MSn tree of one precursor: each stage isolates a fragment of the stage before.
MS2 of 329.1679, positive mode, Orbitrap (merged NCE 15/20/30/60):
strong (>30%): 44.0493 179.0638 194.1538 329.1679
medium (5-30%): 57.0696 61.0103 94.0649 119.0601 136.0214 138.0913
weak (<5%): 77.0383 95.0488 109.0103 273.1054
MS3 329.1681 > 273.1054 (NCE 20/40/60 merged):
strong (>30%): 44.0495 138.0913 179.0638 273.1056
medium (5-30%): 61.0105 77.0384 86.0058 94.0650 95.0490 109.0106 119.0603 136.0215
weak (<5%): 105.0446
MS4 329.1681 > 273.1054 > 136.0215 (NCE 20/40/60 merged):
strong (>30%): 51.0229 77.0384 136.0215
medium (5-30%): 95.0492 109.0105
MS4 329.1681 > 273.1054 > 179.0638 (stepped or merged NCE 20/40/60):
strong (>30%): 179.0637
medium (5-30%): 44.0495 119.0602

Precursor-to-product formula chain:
C19H25N2OS+ -(C4H8)-> C15H17N2OS+ -(C8H11NO)-> C7H6NS+
C19H25N2OS+ -(C4H8)-> C15H17N2OS+ -(C6H6O)-> C9H11N2S+
ADDUCT	[M+H]+
FORMULA	C19H24N2OS
SMILES	CC(C)(C)c1ccc(OCCNC(=S)Nc2ccccc2)cc1
